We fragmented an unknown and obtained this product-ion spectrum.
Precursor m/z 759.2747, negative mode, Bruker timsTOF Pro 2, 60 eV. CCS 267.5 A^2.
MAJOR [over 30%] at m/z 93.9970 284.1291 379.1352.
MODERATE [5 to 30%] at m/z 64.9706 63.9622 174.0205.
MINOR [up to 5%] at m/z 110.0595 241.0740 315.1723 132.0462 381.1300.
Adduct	[2M-H]-
Formula	C18H24N2O5S
Smiles	CCCOc1ccc(CNC(=O)c2cc(S(=O)(=O)NC)oc2C)c(C)c1
